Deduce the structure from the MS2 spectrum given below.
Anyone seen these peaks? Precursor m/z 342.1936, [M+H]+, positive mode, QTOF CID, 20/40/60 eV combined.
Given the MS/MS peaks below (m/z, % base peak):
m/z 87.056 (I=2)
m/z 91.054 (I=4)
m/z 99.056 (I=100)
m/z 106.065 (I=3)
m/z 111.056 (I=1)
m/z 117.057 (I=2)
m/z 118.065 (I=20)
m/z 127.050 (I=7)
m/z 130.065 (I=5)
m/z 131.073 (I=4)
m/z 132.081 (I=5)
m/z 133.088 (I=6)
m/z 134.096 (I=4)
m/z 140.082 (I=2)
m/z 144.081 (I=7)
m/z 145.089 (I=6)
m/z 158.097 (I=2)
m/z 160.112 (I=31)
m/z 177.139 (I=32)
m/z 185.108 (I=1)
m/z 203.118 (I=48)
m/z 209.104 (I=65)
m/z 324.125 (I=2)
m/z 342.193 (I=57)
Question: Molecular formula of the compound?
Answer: C18H23N5O2
Question: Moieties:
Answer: aniline nitrogen, urea, benzene ring
Question: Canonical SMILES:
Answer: C(CN1c2ccccc2CC1C)NC(=O)NCc1nc(C2CC2)no1
